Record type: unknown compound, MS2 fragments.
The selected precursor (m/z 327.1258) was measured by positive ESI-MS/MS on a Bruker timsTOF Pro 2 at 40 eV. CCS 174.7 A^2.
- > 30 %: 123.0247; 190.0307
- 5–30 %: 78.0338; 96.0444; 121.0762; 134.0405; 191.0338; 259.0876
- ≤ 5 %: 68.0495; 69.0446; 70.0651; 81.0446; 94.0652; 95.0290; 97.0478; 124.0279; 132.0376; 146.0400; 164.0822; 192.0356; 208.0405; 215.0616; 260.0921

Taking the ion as [M+H]+, the neutral mass is 327.1258 - 1.0073 = 326.1185 Da.
Taking C17H15FN4O2 from the 55 candidates at 10 ppm (+1.9 ppm error, RDBE 12).
Fragment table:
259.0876 C14H12FN2O2+, loss of C3H4N2
190.0307 C10H5FNO2+, loss of C7H11N3
134.0405 C8H5FN+, loss of C9H11N3O2
121.0762 C7H9N2+, loss of C10H7FN2O2
96.0444 C5H6NO+, loss of C12H10FN3O
78.0338 C5H4N+, loss of C12H12FN3O2
68.0495 C4H6N+, loss of C13H10FN3O2
Correct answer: C1CN(C(=O)c2cc(-c3ccccc3F)on2)CC1n1cccn1 with formula C17H15FN4O2
Remember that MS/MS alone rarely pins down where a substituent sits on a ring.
